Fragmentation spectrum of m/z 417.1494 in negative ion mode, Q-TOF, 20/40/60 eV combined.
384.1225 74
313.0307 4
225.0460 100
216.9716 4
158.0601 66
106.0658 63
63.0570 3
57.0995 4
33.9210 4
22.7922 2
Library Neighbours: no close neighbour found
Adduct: [M-H]-
Formula: C21H26N2O5S
Precursor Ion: C21H25N2O5S-
Smiles: N(C)(c1ccccc1)S(=O)(=O)c1cccc(C(=O)NC(COC)C2CCCO2)c1
